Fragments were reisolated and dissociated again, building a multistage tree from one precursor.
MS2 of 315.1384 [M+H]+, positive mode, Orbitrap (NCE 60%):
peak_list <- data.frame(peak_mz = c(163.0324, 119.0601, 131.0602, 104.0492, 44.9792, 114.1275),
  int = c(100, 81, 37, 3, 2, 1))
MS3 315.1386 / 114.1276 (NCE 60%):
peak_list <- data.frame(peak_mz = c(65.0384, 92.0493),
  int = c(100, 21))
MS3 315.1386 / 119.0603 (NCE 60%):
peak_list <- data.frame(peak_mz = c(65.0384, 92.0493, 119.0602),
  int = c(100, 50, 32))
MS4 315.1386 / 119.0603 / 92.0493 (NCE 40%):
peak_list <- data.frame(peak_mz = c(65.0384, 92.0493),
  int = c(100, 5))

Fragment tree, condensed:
C15H19N6S+, minus C8H12N4S gives C7H7N2+, minus CHN gives C6H6N+
1. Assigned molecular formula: C15H18N6S
2. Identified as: 2-[(1-cyclohexyltetrazol-5-yl)sulfanylmethyl]-1H-benzimidazole
3. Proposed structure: c1ccc2[nH]c(CSc3nnnn3C3CCCCC3)nc2c1
